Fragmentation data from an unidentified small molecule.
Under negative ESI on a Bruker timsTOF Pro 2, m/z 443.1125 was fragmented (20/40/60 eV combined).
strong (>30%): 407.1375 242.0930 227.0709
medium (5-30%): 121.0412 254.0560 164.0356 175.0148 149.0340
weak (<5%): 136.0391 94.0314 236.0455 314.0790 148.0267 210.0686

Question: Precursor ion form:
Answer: [M+Cl]-
Question: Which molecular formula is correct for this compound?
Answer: C21H20N4O5
Question: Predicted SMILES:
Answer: COc1cc(NC(=O)C(C)NC(=O)c2ccoc2)ccc1NC(=O)c1cccnc1
